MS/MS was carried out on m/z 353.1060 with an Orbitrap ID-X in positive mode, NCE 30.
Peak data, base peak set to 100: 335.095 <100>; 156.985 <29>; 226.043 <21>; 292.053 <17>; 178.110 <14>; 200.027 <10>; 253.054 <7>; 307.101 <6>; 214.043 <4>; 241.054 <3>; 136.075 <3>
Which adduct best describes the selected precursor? [M+H]+. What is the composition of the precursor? C17H19ClFN2O3+. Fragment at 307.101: C16H17ClFN2O+. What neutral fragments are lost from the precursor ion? H2O (water) to 335.095. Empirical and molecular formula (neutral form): C17H18ClFN2O3. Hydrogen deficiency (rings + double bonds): 9. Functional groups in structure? amide; alcohol; tertiary amine; benzene ring; piperazine; furan; aryl fluoride. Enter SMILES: c1ccc(C(O)CN2CCN(C(=O)c3c(F)cccc3Cl)CC2)o1.
